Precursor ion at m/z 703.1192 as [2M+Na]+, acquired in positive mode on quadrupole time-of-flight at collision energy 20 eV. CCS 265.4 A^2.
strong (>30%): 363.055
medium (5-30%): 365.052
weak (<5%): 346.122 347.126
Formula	C15H17ClN2O3S
